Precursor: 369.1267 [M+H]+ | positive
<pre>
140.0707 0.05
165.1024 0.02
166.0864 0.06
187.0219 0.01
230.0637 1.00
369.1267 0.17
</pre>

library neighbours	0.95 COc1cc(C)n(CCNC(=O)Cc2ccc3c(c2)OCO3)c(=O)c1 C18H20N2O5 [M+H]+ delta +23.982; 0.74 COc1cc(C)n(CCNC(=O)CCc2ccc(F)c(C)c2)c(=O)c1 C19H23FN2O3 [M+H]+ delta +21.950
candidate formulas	C20H20N2O3S (-0.1 ppm), C10H18F2N8O3S (+1.0 ppm), C14H25ClF4O2S (-1.5 ppm); 60 CHNOPSFCl formulas within 5 ppm
formula	C20H20N2O3S
precursor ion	C20H21N2O3S+
smiles	COc1cc(C)n(CCNC(=O)c2ccc(-c3ccsc3)cc2)c(=O)c1
instrument	Orbitrap ID-X
collision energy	NCE 20%
